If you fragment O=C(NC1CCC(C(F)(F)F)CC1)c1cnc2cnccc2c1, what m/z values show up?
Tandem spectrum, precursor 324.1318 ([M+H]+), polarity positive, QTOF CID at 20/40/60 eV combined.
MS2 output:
abundant	324.1325 174.0668
less abundant	131.0608 159.0558 129.0453 130.0528
low abundance	156.0562 104.0496 147.0556 146.0721
CCS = 182.4
